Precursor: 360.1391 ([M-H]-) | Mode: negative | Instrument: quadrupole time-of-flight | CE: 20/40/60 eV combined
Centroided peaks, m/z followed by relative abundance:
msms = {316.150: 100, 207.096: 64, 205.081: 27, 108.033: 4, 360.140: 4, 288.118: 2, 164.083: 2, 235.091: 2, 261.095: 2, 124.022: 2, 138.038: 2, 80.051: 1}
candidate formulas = C18H23N3O3S (+1.0 ppm), C15H22ClF2N5O (-4.8 ppm), C10H22ClF2N7O3 (+6.4 ppm), C20H21F2NO3 (-7.1 ppm), C11H24FN3O9 (-9.1 ppm); 76 CHNOPSFCl formulas within 10 ppm
formula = C18H23N3O3S
fragments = 316.150 C17H22N3OS-, 108.033 C5H4N2O-
smiles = O=C(O)c1sccc1CN1CCC(Cc2nc(C3CCC3)no2)CC1
